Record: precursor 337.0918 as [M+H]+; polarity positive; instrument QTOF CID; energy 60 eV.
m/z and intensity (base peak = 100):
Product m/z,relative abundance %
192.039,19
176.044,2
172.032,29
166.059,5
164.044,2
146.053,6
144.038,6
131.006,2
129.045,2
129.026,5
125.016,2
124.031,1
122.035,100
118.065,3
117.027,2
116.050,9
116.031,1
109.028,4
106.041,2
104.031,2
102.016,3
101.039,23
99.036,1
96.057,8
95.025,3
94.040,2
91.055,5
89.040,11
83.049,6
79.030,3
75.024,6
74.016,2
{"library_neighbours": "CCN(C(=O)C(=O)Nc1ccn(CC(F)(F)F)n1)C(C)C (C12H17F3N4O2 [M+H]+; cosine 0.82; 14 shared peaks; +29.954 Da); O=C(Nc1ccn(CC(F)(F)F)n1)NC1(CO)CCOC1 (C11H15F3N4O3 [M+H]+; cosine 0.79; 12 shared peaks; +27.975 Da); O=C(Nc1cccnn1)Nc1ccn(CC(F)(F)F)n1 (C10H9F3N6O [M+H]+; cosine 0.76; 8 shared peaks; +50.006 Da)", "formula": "C15H11F3N4O2", "fragments": "192.039 C6H5F3N3O+, 166.059 C5H7F3N3+, 146.053 C5H6F2N3+, 129.026 C5H3F2N2+, 118.065 C8H8N+", "smiles": "c1cn(CC(F)(F)F)nc1NC(=O)C(=O)Nc1cccc(C#C)c1", "name": "N'-(3-ethynylphenyl)-N-[1-(2,2,2-trifluoroethyl)-1H-pyrazol-3-yl]ethanediamide"}
